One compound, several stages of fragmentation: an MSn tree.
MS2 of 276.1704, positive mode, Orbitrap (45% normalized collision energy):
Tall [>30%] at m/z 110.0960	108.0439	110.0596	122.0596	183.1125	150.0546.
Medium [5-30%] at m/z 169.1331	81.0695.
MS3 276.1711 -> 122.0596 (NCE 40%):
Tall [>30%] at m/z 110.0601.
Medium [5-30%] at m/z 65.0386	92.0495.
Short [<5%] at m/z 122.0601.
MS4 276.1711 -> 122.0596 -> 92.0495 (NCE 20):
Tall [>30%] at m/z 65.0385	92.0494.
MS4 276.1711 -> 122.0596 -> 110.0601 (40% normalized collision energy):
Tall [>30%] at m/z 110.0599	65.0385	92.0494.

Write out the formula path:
C15H22N3O2+ -(C8H14N2O)-> C7H8NO+ -(CH2O)-> C6H6N+
C15H22N3O2+ -(C8H14N2O)-> C7H8NO+ -(C)-> C6H8NO+
Fragmented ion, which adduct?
[M+H]+
Composition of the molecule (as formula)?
C15H21N3O2
Elucidated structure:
O=C(COCc1ccccn1)NC12CCCC1NCC2
